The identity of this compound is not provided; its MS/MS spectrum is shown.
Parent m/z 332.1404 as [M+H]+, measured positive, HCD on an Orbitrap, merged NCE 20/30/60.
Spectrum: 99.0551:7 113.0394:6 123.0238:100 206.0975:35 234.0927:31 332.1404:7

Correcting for [M+H]+, the parent compound comes out at 332.1404 - 1.0073 = 331.1331 Da.
Formula: C17H18FN3O3, -0.3 ppm, RDBE 10 (one of 27 candidates at 5 ppm).
Diagnostic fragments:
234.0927 C13H13FNO2+, loss of C4H6N2O
206.0975 C12H13FNO+, loss of C5H6N2O2
123.0238 C7H4FO+, loss of C10H15N3O2
99.0551 C4H7N2O+, loss of C13H12FNO2
Fragment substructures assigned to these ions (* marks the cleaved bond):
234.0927 *C(=O)C1CCN(C(=O)c2ccccc2F)CC1
206.0975 *C1CCN(C(=O)c2ccccc2F)CC1
123.0238 *C(=O)c1ccccc1F
99.0551 *Nc1cc(C)on1
Formula C17H18FN3O3 - structure Cc1cc(NC(=O)C2CCN(C(=O)c3ccccc3F)CC2)no1.
